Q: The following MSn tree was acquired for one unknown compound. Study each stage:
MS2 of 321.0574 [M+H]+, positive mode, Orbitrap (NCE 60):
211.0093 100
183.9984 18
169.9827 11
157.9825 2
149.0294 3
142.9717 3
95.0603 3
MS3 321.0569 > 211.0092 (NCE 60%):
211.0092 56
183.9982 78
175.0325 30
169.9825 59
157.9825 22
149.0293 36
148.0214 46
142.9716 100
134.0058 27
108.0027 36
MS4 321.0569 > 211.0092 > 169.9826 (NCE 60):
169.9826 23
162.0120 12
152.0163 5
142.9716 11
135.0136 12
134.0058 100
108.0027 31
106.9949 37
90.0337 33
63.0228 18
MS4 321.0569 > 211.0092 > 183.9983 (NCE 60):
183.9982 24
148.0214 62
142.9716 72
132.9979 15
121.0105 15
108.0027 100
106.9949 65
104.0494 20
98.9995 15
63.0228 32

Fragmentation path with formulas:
C14H14ClN4OS+ -(C5H6N2O)-> C9H8ClN2S+ -(C2H3N)-> C7H5ClNS+
C14H14ClN4OS+ -(C5H6N2O)-> C9H8ClN2S+ -(CHN)-> C8H7ClNS+
Formula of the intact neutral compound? C14H13ClN4OS
Deduced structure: CC(=O)N(CCn1cccn1)c1nc2c(Cl)cccc2s1
